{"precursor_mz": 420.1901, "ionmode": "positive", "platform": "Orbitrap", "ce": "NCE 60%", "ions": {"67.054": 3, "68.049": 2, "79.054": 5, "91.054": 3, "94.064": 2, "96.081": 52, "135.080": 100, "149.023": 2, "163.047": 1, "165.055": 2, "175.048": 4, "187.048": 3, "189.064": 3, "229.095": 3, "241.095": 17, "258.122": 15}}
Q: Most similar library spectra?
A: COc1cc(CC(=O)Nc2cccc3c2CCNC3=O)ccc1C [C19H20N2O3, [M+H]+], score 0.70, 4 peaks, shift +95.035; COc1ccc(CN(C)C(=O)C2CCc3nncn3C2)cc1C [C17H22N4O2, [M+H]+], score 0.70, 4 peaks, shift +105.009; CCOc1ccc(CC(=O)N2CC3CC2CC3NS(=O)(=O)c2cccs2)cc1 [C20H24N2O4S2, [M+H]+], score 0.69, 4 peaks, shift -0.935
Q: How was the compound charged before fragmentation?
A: [M+H]+
Q: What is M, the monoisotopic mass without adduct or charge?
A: 419.1821
Q: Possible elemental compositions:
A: C23H28F2NO2P (+0.6 ppm), C22H24F3N3O2 (+1.8 ppm), C12H22F5N9O2 (+2.8 ppm), C21H35Cl2NOS (+2.8 ppm), C14H23F2N9O4 (-3.1 ppm); 63 CHNOPSFCl formulas within 5 ppm
Q: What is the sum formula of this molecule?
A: C22H24F3N3O2
Q: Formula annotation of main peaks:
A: 258.122 C12H15F3N3+; 241.095 C12H12F3N2+; 175.048 C7H6F3N2+; 135.080 C9H11O+; 96.081 C6H10N+; 79.054 C6H7+; 67.054 C5H7+
Q: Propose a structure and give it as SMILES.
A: COc1ccc(CC(=O)N2CCC3CN(c4ccc(C(F)(F)F)cn4)CC32)cc1C
